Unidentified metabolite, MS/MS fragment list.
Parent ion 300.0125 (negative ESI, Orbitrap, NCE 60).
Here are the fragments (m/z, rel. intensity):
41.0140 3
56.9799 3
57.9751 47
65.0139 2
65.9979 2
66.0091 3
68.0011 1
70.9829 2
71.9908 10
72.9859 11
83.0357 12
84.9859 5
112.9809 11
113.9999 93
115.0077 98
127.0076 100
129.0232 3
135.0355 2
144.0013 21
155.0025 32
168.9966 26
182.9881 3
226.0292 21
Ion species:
[M-H]-
Exact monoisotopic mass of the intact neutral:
301.0200
Fragment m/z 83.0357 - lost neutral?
C8H5ClFNOS
Molecular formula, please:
C10H9ClFN5OS
How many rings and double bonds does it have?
8
Which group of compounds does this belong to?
Anilides
Which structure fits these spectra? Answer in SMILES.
Nc1nc(SCC(=O)Nc2ccc(F)c(Cl)c2)n[nH]1
